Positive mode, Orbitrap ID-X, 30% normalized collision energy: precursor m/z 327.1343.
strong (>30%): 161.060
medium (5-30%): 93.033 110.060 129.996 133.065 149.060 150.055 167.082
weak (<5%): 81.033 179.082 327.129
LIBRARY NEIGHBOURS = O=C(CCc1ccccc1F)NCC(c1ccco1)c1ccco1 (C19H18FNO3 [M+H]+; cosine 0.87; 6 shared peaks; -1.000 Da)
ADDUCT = [M+H]+
NEUTRAL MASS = 326.1267
FORMULA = C18H18N2O4
PRECURSOR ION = C18H19N2O4+
FRAGMENTS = 167.082 C8H11N2O2+, 161.060 C10H9O2+, 149.060 C9H9O2+, 110.060 C6H8NO+, 93.033 C6H5O+
SMILES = COc1cccc(NC(=O)NCC(c2ccco2)c2ccco2)c1
NAME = 1-(2,2-di(furan-2-yl)ethyl)-3-(3-methoxyphenyl)urea
